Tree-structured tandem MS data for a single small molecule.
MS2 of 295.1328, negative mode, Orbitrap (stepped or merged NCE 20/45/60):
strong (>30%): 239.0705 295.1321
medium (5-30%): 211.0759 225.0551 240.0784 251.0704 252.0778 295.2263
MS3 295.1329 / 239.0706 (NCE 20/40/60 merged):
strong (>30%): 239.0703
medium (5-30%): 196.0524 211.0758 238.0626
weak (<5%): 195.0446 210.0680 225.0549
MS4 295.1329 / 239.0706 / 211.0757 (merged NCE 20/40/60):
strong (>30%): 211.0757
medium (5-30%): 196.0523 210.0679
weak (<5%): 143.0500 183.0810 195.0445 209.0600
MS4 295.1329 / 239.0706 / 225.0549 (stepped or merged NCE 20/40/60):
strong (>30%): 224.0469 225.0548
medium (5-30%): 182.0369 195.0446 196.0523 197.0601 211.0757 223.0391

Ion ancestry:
C19H19O3-, minus C4H8 gives C15H11O3-, minus CO gives C14H11O2-
C19H19O3-, minus C4H8 gives C15H11O3-, minus CH2 gives C14H9O3-
adduct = [M-H]-
formula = C19H20O3
name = 3,9-dimethyl-8-(3-methylbut-2-enyl)dibenzouran-1,7-diol
smiles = CC(C)=CCc1c(O)cc2oc3cc(C)cc(O)c3c2c1C
